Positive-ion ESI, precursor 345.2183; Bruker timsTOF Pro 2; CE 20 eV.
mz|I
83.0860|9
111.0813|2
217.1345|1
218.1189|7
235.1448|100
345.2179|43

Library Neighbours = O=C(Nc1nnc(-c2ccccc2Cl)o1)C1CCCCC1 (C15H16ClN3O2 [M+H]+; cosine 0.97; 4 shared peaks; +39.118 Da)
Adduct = [M+H]+
Neutral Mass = 344.2100
Candidate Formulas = C17H29FN2O4 (-0.3 ppm), C19H33ClO3 (-2.3 ppm), C20H28N2O3 (+3.0 ppm), C18H25FN6 (-4.2 ppm), C16H32F3O2P (+5.3 ppm); 26 CHNOPSFCl formulas within 10 ppm
Formula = C20H28N2O3
Fragments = 235.1448 C13H19N2O2+; 218.1189 C13H16NO2+; 83.0860 C6H11+
Name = N-[1-(2-phenoxyacetyl)piperidin-4-yl]cyclohexanecarboxamide
Smiles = O=C(NC1CCN(C(=O)COc2ccccc2)CC1)C1CCCCC1
